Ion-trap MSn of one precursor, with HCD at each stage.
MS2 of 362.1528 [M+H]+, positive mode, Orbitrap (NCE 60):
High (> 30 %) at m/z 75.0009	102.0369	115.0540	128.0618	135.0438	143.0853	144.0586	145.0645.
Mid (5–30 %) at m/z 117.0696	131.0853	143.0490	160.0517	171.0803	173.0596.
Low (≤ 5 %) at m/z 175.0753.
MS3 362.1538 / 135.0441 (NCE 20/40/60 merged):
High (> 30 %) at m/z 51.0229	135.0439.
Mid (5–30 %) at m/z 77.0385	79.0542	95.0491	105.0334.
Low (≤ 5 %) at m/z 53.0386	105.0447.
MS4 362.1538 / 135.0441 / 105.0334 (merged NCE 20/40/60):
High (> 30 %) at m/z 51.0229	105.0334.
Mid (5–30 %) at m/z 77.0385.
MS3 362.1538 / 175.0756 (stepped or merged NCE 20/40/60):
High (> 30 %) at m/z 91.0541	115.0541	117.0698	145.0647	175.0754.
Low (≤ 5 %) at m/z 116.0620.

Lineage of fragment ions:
C18H24N3O3S+, minus C10H17N3OS gives C8H7O2+, minus CH2O gives C7H5O+
C18H24N3O3S+, minus C7H13N3OS gives C11H11O2+
Formula: C18H23N3O3S
Smiles: CCCc1nsc(NCC2(c3ccc4c(c3)OCO4)CCOCC2)n1
